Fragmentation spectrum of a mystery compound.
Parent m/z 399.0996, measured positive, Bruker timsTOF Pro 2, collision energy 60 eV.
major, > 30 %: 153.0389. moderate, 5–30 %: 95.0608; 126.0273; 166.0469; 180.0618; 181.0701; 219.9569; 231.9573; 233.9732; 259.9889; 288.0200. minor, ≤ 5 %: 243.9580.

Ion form [M+H]+; neutral M computed as 399.0996 - 1.0073 = 398.0923.
Elemental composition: C17H21BrF2N4, +1.4 ppm, RDBE 8.
Observed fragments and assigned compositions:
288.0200 C12H13BrF2N+, loss of C5H9N3
259.9889 C10H9BrF2N+, loss of C7H13N3
243.9580 C9H5BrF2N+, loss of C8H17N3
233.9732 C8H7BrF2N+, loss of C9H15N3
231.9573 C8H5BrF2N+, loss of C9H17N3
219.9569 C7H5BrF2N+, loss of C10H17N3
95.0608 C5H7N2+, loss of C12H15BrF2N2
Fragment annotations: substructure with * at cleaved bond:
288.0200 *Cc1c(Br)cc(F)c(F)c1N1CCCCC1
233.9732 *CNCc1c(Br)cc(F)c(F)c1*
231.9573 *CNCc1c(Br)cc(F)c(F)c1*
219.9569 *NCc1c(Br)cc(F)c(F)c1*
The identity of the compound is Cn1nccc1CNCc1c(Br)cc(F)c(F)c1N1CCCCC1, formula C17H21BrF2N4.
